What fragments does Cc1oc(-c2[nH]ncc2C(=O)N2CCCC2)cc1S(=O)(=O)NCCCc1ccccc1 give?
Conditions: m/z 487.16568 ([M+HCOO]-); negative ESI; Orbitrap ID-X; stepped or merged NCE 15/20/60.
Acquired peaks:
strong (>30%): 63.96187 [O2S-] 64.96968 [HO2S-] 242.09253 [C13H12N3O2-] 441.16016 [C22H25N4O4S-]
medium (5-30%): 172.02702 198.05854 [C9H12NO2S-] 202.09772 [C11H12N3O-] 244.10820 [C13H14N3O2-]
